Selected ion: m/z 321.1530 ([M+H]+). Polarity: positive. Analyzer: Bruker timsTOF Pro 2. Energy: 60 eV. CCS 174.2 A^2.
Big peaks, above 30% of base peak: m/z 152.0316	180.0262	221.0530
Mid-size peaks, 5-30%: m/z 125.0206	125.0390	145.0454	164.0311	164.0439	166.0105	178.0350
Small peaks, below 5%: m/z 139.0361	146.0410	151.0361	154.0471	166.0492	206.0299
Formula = C16H18F2N4O
Smiles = CN(C(=O)c1cn(C)nc1-c1ccc(F)cc1F)C1CCNC1
